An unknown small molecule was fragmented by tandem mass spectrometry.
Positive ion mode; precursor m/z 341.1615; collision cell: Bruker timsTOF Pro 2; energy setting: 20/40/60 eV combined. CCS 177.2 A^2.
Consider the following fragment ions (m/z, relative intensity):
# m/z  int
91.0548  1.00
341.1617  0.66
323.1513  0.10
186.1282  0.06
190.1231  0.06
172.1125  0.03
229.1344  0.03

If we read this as [M+H]+, the neutral should be 341.1615 - 1.0073 = 340.1542 Da.
Entry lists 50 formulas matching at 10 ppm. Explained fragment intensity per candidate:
C15H21FN4O4 -1.4 ppm, 100%
C18H20N4O3 +2.0 ppm, 100%
C16H25N2O4P -2.9 ppm, 100%
Candidate C18H20N4O3 preferred (+2.0 ppm, RDBE 11); candidates such as C15H21FN4O4 achieve the same coverage only with more heteroatom kinds.
So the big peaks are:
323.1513 C18H19N4O2+, loss of water (H2O)
190.1231 C12H16NO+, loss of C6H5N3O2
186.1282 C13H16N+, loss of C5H5N3O3
172.1125 C12H14N+, loss of C6H7N3O3
91.0548 C7H7+, loss of C11H14N4O3; benzyl/tropylium
In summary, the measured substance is c1ccccc1CN1CCCC(O)(Cc2nc(-c3ccon3)no2)C1, of composition C18H20N4O3.
